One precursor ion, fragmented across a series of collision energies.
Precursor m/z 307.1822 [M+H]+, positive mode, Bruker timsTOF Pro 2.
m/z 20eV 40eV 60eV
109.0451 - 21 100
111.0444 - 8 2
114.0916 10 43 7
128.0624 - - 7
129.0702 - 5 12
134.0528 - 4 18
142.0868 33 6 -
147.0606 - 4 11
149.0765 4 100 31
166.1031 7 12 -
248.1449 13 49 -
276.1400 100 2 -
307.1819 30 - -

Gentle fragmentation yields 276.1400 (C16H19FNO2+) as the main ion, while stronger fragmentation makes 109.0451 (C7H6F+) the main ion.
{"fragments": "276.1400 C16H19FNO2+, 248.1449 C15H19FNO+, 166.1031 C10H13FN+, 149.0765 C10H10F+, 147.0606 C10H8F+, 142.0868 C7H12NO2+, 134.0528 C9H7F+, 129.0702 C10H9+", "formula": "C17H23FN2O2", "smiles": "CNC(=O)CCCCC(=O)N1CCCC1c1cccc(F)c1"}
